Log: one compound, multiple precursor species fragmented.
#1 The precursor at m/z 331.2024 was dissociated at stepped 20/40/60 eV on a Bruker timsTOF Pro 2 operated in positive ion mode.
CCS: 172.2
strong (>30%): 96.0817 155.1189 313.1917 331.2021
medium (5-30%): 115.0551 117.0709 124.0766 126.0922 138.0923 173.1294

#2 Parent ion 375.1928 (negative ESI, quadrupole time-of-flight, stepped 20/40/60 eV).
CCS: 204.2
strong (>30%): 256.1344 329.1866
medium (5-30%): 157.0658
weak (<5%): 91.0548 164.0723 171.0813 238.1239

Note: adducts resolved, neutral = 330.1951 from 331.2024 as [M+H]+, 330.1946 from 375.1928 as [M+HCOO]-.
{"formula": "C19H26N2O3", "fragments": "from the [M+HCOO]- precursor, 329.1866 C19H25N2O3-, 256.1344 C16H18NO2-, 171.0813 C12H11O-, 157.0658 C11H9O-", "smiles": "CNC(=O)CC1(O)CCCN(C(=O)CCC=Cc2ccccc2)C1", "name": "2-[3-hydroxy-1-(5-phenylpent-4-enoyl)piperidin-3-yl]-N-methylacetamide"}
